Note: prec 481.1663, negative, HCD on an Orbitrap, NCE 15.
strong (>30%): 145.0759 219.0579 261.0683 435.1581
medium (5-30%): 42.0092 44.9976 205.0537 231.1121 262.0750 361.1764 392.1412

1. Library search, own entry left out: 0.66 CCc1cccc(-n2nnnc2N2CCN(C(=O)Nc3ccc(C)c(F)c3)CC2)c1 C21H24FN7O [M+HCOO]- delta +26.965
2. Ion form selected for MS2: [M+HCOO]-
3. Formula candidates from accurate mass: C22H24N6O2S (-0.1 ppm), C17H27F2N4O5P (-1.4 ppm), C13H30ClFN6O5S (+2.3 ppm), C19H22F2N6O4 (+2.4 ppm); 109 CHNOPSFCl formulas within 5 ppm
4. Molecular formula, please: C22H24N6O2S
5. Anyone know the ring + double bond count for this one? 14
6. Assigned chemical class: Tetrazoles
7. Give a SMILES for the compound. CCc1ccccc1-n1nnnc1SCC(=O)NCCc1c[nH]c2cc(OC)ccc12
